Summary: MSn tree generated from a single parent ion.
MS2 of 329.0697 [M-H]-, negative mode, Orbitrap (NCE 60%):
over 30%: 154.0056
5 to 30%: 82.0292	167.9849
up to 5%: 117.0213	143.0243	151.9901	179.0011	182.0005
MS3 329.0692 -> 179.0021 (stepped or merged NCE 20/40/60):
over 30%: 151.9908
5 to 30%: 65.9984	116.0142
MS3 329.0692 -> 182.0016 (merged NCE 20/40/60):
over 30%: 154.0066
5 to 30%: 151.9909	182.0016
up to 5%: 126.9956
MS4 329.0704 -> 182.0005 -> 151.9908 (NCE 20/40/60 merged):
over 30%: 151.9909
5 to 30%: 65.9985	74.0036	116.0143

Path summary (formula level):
C17H14ClN2O3- -(C9H10O2)-> C8H4ClN2O-
C17H14ClN2O3- -(C9H9NO)-> C8H5ClNO2- -(CH2O)-> C7H3ClNO-
Which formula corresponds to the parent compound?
C17H15ClN2O3
SMILES:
CC(NC(=O)Cn1c(=O)oc2ccc(Cl)cc21)c1ccccc1
